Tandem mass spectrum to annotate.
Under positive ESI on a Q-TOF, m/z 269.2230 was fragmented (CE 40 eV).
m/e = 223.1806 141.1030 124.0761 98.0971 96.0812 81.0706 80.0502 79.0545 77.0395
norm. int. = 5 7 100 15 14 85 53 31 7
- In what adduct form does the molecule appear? [M+H]+
- Formula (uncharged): C15H28N2O2
- Elucidated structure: CCOC(CCNC(=O)N1CC2CCC1C2)C(C)C
